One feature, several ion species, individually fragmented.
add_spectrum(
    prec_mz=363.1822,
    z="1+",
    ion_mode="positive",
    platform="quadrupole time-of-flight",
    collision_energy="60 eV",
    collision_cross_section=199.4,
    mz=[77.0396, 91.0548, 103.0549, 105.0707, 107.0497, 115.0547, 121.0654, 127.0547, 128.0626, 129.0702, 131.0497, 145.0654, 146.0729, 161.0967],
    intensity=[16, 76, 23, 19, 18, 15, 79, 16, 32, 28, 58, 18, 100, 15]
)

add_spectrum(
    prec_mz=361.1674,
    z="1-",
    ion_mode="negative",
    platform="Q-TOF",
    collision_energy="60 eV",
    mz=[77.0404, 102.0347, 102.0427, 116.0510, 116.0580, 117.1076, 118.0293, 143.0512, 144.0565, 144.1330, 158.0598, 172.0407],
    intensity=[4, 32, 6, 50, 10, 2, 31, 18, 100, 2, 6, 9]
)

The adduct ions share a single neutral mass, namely 362.1749 from 363.1822 as [M+H]+; 362.1747 from 361.1674 as [M-H]-.
Q: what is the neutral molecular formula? C21H22N4O2. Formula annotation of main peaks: from the [M-H]- precursor, 158.0598 C10H8NO-; 144.0565 C8H6N3-; 143.0512 C10H7O-; 116.0510 C8H6N-; 77.0404 C6H5-. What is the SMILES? COc1ccc(C(NC(=O)Cn2cnc(-c3ccccc3)n2)C2CC2)cc1.
